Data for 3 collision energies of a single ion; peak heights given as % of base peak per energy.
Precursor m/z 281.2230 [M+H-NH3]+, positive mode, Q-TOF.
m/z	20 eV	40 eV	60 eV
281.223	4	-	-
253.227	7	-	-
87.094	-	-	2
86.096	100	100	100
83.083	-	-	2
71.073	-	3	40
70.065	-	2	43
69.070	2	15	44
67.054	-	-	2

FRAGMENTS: 86.096 C5H12N+; 71.073 C4H9N+; 70.065 C4H8N+; 69.070 C5H9+
FORMULA: C16H31N3O2
SMILES: CC(C)(C)C(NC(=O)NCC1CCCCCCC1)C(N)=O
NAME: (2S)-2-{[(cyclooctylmethyl)carbamoyl]amino}-3,3-dimethylbutanamide
